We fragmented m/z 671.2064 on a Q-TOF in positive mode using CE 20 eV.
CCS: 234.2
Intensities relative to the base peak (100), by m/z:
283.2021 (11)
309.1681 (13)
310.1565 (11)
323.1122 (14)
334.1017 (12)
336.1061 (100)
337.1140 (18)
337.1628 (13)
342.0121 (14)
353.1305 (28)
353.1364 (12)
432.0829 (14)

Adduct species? [2M+H]+. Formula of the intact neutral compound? C17H18FNO3S.
